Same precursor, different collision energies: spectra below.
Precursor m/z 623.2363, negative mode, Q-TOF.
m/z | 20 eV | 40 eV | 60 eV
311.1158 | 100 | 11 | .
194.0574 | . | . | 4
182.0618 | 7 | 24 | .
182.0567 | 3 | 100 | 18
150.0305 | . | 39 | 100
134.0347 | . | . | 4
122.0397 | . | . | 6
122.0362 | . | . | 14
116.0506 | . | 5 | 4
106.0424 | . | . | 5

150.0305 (C6H4N3O2-) becomes the base peak at high energy, while 311.1158 (C16H15N4O3-) holds that role at low energy.
ADDUCT: [2M-H]-
FORMULA: C16H16N4O3
SMILES: COC(=O)C(Cc1c[nH]c2ccccc12)NC(=O)c1cc[nH]n1
